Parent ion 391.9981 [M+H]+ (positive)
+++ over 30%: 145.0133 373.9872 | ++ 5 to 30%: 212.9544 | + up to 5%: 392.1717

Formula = C14H18BrNO3S2
Precursor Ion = C14H19BrNO3S2+
Groups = amide, alcohol, methoxy, thioether, benzene ring, aryl bromide
Smiles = COc1ccc(Br)c(C(=O)NCC2(O)CSCCSC2)c1
Instrument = Orbitrap ID-X
Collision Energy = 15% (normalized)
